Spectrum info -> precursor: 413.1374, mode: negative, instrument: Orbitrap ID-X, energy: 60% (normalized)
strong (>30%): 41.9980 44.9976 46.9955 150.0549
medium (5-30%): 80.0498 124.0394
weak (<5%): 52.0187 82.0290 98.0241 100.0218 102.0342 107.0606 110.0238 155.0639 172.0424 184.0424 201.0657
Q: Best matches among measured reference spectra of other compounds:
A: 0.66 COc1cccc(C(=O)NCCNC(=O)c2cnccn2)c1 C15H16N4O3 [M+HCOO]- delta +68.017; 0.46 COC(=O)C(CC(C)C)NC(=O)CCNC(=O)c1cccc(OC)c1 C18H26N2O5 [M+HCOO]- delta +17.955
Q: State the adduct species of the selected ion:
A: [M+HCOO]-
Q: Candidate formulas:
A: C16H26ClFO6 (-2.7 ppm), C20H21ClN4O (-3.2 ppm), C17H24N2O5S (-3.8 ppm), C20H26ClFOS (+4.1 ppm), C23H22F2S (-5.0 ppm); 51 CHNOPSFCl formulas within 5 ppm
Q: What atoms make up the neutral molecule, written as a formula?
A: C17H24N2O5S
Q: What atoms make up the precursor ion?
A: C18H25N2O7S-
Q: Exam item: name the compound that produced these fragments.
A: methyl N-((3-methoxyphenyl)carbonyl)-beta-alanylmethioninate
Q: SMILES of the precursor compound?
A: COC(=O)C(CCSC)NC(=O)CCNC(=O)c1cccc(OC)c1
